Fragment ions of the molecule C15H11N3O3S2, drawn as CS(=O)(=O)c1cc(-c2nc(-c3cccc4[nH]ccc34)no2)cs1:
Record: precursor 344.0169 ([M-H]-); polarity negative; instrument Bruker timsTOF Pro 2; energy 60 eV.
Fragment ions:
(78.986; 5)  (80.980; 8)  (105.976; 85)  (149.990; 6)  (155.049; 100)  (156.057; 31)  (189.047; 3)  (192.055; 12)  (203.048; 11)  (209.017; 11)  (220.049; 4)  (231.043; 5)  (232.051; 18)  (235.020; 4)  (236.029; 10)  (263.020; 3)
